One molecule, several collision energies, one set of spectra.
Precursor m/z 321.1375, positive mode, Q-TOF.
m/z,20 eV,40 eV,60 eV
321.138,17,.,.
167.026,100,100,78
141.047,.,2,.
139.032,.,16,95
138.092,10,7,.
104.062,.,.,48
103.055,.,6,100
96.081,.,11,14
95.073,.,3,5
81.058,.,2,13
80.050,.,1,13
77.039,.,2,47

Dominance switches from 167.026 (C9H8ClO+) to 103.055 (C8H7+) across the collision energy range.
- Which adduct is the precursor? [M+H]+
- Product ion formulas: 167.026 C9H8ClO+, 139.032 C8H8Cl+, 104.062 C8H8+, 103.055 C8H7+, 96.081 C6H10N+, 81.058 C5H7N+, 80.050 C5H6N+, 77.039 C6H5+
- Formula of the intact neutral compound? C17H21ClN2O2
- Which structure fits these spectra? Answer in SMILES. Cc1cc(Cl)c(C(=O)NC(C)Cc2c(C)noc2C)cc1C
